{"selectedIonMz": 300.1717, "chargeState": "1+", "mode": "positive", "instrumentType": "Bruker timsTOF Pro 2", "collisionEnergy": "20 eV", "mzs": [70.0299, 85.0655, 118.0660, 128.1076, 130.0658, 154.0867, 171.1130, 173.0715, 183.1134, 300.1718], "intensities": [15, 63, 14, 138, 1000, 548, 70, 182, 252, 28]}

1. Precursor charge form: [M+H]+
2. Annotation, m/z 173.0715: C10H9N2O+
3. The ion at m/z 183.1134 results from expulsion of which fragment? C8H7N
4. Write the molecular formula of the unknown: C17H21N3O2
5. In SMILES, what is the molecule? C1COC2(CCC2)CN1C(=O)NCc1cc2ccccc2[nH]1
